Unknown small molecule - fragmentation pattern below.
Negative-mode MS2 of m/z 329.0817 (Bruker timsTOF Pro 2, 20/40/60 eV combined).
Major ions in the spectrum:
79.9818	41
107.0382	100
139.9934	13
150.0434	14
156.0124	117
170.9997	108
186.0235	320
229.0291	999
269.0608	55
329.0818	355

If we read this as [M-H]-, the neutral should be 329.0817 + 1.0073 = 330.0890 Da.
Filtering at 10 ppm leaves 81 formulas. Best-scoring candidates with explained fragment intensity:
C12H16FN4O4P -1.0 ppm, 100%
C13H18N2O6S +1.3 ppm, 100%
C15H15N4O3P +2.4 ppm, 99%
C14H14N6O2S -2.8 ppm, 100%
Spectrum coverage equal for C13H18N2O6S and C14H14N6O2S. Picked C13H18N2O6S, +1.3 ppm, RDBE 6.
Explained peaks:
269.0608 C11H13N2O4S-, loss of acetic acid (C2H4O2)
229.0291 C8H9N2O4S-, loss of C5H8O2
186.0235 C7H8NO3S-, loss of C6H9NO3
170.9997 C6H5NO3S-, loss of C7H12NO3
156.0124 C6H6NO2S-, loss of C7H11NO4
107.0382 C6H5NO-, loss of C7H12NO5S
79.9818 H2NO2S-, loss of C13H15NO4
Observed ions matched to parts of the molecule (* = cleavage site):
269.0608 *C(C)(C)NS(=O)(=O)c1ccc(OC)c(C(N)=O)c1
229.0291 *NS(=O)(=O)c1ccc(OC)c(C(N)=O)c1
186.0235 *NS(=O)(=O)c1ccc(OC)c(*)c1
79.9818 *NS(*)(=O)=O
In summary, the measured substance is COc1ccc(S(=O)(=O)NC(C)(C)CC(=O)O)cc1C(N)=O, of composition C13H18N2O6S.
